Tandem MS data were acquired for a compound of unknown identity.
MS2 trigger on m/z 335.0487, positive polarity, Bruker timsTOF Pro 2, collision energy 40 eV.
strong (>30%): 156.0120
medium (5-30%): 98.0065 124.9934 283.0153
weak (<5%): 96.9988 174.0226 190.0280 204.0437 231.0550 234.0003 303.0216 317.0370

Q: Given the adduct [M+H]+, what is the neutral mass? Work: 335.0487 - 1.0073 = 334.0414 Da.
Elemental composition C13H10F4N2O2S (+4.5 ppm, RDBE 8), picked from 113 formulas within 10 ppm.
Explaining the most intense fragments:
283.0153 C12H6F3N2OS+, loss of CH5FO
156.0120 C6H6NO2S+, loss of C7H5F4N
124.9934 C5H3NOS+, loss of C8H8F4NO
Proposed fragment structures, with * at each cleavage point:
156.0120 *C(=O)c1csc(COC)n1
124.9934 *Cc1nc(C(*)=O)cs1
The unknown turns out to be N-[2-fluoro-5-(trifluoromethyl)phenyl]-2-(methoxymethyl)-1,3-thiazole-4-carboxamide; its formula is C13H10F4N2O2S and its SMILES is COCc1nc(C(=O)Nc2cc(C(F)(F)F)ccc2F)cs1.
